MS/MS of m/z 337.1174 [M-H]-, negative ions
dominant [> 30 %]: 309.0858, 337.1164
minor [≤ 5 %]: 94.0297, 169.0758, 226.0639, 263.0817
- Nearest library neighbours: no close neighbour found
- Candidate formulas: C13H23ClN2O6 (+0.6 ppm), C17H17F3N2O2 (+1.4 ppm), C15H22N4OS2 (+3.5 ppm); 71 CHNOPSFCl formulas within 10 ppm
- Assigned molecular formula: C17H17F3N2O2
- What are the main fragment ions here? 309.0858 C15H12F3N2O2-, 94.0297 C5H4NO-
- SMILES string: O=C(Nc1ccc(CCC(F)(F)F)cc1)c1coc(C2CCC2)n1
- Instrument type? Bruker timsTOF Pro 2
- Energy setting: 20/40/60 eV combined
